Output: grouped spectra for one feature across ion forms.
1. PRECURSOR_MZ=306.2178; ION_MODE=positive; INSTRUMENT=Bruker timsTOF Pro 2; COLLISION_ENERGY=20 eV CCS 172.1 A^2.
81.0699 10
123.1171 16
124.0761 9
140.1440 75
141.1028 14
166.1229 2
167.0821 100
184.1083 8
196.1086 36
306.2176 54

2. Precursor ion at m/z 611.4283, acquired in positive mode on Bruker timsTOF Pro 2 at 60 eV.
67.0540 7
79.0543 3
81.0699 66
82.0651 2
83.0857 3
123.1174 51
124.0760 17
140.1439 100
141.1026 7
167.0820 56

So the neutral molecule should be 305.2105 from 306.2178 as [M+H]+; 305.2105 from 611.4283 as [2M+H]+.
Question: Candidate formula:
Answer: C17H27N3O2
Question: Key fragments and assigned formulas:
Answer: from the [2M+H]+ precursor, 167.0820 C8H11N2O2+, 140.1439 C9H18N+, 124.0760 C7H10NO+, 123.1174 C9H15+, 81.0699 C6H9+
Question: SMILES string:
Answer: Cc1noc(C)c1CCNC(=O)NC1CC1C1CCCCC1
Question: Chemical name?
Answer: 3-[(1R,2S)-2-cyclohexylcyclopropyl]-1-[2-(3,5-dimethyl-1,2-oxazol-4-yl)ethyl]urea
